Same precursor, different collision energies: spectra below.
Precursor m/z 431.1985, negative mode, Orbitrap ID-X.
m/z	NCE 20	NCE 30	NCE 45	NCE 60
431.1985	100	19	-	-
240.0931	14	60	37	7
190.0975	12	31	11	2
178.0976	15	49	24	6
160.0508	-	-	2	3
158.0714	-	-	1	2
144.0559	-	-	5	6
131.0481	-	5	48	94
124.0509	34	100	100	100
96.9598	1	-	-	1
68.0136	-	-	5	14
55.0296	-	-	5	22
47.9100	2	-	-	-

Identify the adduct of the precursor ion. [M-H]-
Give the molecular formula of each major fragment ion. 240.0931 C14H11FN3-
Formula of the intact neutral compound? C24H25FN6O
SMILES: CN(c1nccc(=O)[nH]1)C1CCN(c2nc3ccccc3n2Cc2ccc(F)cc2)CC1
Identify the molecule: Mizolastine
